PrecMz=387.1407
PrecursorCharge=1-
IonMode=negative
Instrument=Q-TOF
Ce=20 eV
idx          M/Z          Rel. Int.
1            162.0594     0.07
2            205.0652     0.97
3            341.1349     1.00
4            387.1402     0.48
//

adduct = [M+HCOO]-
neutral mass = 342.1413
candidate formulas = C10H23ClN6O5 (+1.9 ppm), C16H23FN2O3S (+3.4 ppm), C12H22N8S2 (+4.7 ppm), C24H22S (-5.0 ppm), C21H23FOS (-8.4 ppm); 63 CHNOPSFCl formulas within 10 ppm
formula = C16H23FN2O3S
neutral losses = CH2O2 (formic acid from the adduct) to 341.1349
rdbe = 6
groups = sulfone; urea; benzene ring; aryl fluoride
smiles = CC(Cc1ccc(F)cc1)NC(=O)NCC1CCS(=O)(=O)CC1
